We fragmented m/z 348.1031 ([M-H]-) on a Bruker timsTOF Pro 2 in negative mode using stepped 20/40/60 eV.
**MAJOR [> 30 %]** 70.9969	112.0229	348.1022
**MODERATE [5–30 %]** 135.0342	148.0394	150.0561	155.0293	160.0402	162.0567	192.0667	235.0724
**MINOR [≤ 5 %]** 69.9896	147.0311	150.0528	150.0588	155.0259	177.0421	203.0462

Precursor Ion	C16H18N3O4S-
Fragments	162.0567 C9H8NO2-; 155.0293 C6H7N2OS-; 148.0394 C8H6NO2-; 135.0342 C7H5NO2-; 112.0229 C5H6NS-
Formula	C16H19N3O4S
Groups	amide; methoxy; benzene ring; thiazole
Smiles	COc1cc(CNC(=O)c2sc(C)nc2C)ccc1OCC(N)=O
